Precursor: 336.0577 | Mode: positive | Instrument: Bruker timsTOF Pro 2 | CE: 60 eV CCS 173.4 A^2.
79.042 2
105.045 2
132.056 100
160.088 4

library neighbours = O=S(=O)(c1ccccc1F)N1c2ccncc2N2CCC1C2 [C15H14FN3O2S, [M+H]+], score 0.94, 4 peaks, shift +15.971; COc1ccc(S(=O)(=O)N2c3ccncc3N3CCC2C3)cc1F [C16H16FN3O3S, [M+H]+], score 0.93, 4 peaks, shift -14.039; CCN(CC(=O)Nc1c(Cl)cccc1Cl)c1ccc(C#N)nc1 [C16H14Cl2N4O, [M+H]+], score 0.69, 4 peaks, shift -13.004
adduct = [M+H]+
candidate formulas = C11H7F2N9S (-2.7 ppm), C15H14ClN3O2S (+2.7 ppm), C21H9N3S (-3.9 ppm), C8H17Cl2FN5O2P (+6.9 ppm); 97 CHNOPSFCl formulas within 10 ppm
formula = C15H14ClN3O2S
fragments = 160.088 C9H10N3+; 132.056 C7H6N3+
smiles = O=S(=O)(c1ccc(Cl)cc1)N1c2ccncc2N2CCC1C2
